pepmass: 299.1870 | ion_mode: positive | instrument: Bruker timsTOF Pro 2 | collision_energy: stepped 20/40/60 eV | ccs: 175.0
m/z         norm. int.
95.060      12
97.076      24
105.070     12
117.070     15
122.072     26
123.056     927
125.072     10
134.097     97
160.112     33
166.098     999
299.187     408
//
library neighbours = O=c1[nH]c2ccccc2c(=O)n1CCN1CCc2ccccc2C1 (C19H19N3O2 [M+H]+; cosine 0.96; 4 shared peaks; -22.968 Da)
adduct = [M+H]+
formula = C17H22N4O
groups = amide; tertiary amine; benzene ring; pyrazole
smiles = Cc1cc(C(=O)NCCN2CCc3ccccc3C2)n(C)n1
